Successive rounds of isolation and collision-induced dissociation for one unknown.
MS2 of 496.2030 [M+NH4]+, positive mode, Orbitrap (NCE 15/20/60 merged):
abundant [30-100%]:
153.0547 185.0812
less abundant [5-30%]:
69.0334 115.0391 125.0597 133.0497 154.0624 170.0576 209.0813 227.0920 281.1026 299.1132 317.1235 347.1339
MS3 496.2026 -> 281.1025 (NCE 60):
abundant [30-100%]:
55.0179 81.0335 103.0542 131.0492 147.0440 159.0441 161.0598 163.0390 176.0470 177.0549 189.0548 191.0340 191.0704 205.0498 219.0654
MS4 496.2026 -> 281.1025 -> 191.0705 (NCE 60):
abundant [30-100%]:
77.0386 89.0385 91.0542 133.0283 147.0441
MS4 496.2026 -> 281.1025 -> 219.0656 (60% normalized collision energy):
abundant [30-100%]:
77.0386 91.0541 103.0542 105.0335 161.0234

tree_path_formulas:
C20H34NO13+ -(C6H17NO7)-> C14H17O6+ -(C3H6O3)-> C11H11O3+
C20H34NO13+ -(C6H17NO7)-> C14H17O6+ -(C2H6O2)-> C12H11O4+
formula	C20H30O13
class	Organooxygen compounds / Carbohydrates and carbohydrate conjugates
smiles	COc1cc(OC2OC(COC3OCC(O)C(O)C3O)C(O)C(O)C2O)cc(OC)c1OC
name	(2R,3S,4S,5R,6S)-2-[(3,4,5-trihydroxyoxan-2-yl)oxymethyl]-6-(3,4,5-trimethoxyphenoxy)oxane-3,4,5-triol
